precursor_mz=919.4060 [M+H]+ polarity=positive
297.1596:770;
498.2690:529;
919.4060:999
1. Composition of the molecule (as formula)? C46H58N6O14
2. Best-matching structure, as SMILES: COc1ccc(CC2C(=O)NC(C)C(=O)N(C)C3Cc4ccc(cc4)Oc4cc(ccc4OC4OC(CO)C(O)C(O)C4O)CC(C(=O)NC(C)C(=O)NC(C)C(=O)N2C)N(C)C3=O)cc1
3. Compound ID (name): RA-XII
4. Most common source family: Rubiaceae
5. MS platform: Orbitrap ID-X
6. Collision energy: NCE 20
